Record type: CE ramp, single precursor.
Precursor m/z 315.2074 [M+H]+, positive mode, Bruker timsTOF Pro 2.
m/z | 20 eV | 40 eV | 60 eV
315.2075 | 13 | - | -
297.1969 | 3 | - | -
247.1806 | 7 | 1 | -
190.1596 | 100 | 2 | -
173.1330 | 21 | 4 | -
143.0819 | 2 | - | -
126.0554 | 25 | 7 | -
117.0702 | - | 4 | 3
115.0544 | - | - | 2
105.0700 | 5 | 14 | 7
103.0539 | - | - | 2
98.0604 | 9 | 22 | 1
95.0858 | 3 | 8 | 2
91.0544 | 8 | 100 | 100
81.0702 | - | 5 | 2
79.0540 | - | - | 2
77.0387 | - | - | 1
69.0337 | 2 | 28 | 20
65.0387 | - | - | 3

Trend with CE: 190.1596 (C13H20N+) dominant early, 91.0544 (C7H7+) dominant late.
{"fragments": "190.1596 C13H20N+, 173.1330 C13H17+, 126.0554 C6H8NO2+, 105.0700 C8H9+, 98.0604 C5H8NO+, 91.0544 C7H7+, 69.0337 C4H5O+", "formula": "C19H26N2O2", "smiles": "O=C(CNC(=O)C1CC1)NC1CCCCC1Cc1ccccc1"}
